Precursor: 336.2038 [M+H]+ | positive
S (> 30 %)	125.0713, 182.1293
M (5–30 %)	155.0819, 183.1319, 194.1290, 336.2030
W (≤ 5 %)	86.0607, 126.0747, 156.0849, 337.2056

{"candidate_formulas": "C13H26FN5O4 (-1.1 ppm), C16H25N5O3 (+2.3 ppm), C13H29N5O3S (-7.7 ppm), C13H26F5N3O (-9.2 ppm); 18 CHNOPSFCl formulas within 10 ppm", "formula": "C16H25N5O3", "precursor_ion": "C16H26N5O3+", "fragments": "194.1290 C10H16N3O+; 182.1293 C9H16N3O+; 155.0819 C7H11N2O2+; 125.0713 C6H9N2O+; 86.0607 C4H8NO+", "smiles": "COCc1cc(CNCC2OCCN(C)C2c2ccnn2C)no1", "instrument": "Bruker timsTOF Pro 2", "collision_energy": "20 eV", "ccs": "176.7"}
